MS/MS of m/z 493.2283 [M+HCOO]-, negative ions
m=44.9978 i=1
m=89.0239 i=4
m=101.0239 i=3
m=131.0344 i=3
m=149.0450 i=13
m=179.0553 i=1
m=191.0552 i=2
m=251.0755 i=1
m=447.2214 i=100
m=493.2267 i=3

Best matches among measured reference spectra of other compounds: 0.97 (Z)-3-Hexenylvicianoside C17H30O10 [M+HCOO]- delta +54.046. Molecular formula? C21H36O10. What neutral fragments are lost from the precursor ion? CH2O2 (formic acid from the adduct) to 447.2214. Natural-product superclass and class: Terpenoids > Monoterpenoids > Acyclic monoterpenoids. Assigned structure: CC(C)=CCCC(C)=CCOC1OC(COC2OCC(O)(CO)C2O)C(O)C(O)C1O. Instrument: Orbitrap ID-X. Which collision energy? NCE 15%.
